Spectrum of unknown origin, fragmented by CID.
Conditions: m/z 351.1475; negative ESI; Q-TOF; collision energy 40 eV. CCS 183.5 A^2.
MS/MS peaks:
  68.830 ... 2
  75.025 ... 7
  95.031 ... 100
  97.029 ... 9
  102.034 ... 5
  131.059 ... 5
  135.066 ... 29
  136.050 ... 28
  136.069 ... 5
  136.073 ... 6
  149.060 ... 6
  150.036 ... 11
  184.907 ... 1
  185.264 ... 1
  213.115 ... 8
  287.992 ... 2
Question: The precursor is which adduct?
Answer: [M+HCOO]-
Question: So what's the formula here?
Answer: C15H19FN4O2
Question: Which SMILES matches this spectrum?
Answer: CC(O)C(NC(=O)NCc1cnn(C)c1)c1ccccc1F
